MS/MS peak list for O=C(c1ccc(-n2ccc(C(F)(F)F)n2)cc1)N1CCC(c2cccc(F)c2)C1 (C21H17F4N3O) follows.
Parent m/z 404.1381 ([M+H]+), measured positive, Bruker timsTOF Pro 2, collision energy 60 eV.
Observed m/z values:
(109.045) 38 [C7H6F+]; (116.050) 21; (142.053) 18; (184.038) 20; (191.042) 85; (211.049) 89; (239.044) 100 [C11H6F3N2O+]
